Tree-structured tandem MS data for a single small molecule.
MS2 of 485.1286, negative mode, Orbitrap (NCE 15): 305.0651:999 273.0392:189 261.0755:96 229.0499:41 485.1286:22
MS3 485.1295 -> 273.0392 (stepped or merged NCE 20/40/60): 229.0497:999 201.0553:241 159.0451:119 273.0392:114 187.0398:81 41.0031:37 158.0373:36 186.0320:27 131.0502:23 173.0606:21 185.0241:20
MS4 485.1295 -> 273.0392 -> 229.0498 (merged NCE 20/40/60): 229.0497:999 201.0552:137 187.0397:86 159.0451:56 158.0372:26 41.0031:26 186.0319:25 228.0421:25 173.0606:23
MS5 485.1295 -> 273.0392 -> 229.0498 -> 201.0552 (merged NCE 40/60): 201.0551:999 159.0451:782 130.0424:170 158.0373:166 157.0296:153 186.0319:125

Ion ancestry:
C21H25O13- -(C7H16O7)-> C14H9O6- -(CO2)-> C13H9O4- -(CO)-> C12H9O3-
ADDUCT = [M-H]-
FORMULA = C21H26O13
CLASS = Organoheterocyclic compounds > Benzoxepines
SMILES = C(O)C(O)C(O)C(O)C(O)C(O)OC1CC(OC)C(=O)Oc2cc3cc(C)oc(=O)c3c(O)c21
